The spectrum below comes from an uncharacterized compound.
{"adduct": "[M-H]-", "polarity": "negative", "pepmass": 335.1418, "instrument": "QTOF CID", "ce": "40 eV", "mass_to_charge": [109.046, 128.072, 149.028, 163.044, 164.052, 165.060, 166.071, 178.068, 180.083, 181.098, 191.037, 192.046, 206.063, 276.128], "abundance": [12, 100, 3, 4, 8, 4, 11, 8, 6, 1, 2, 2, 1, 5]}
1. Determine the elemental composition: C17H21FN2O4
2. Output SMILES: Cc1cc(F)ccc1C(=O)N(C)CC(=O)N1CCC(C(=O)O)CC1
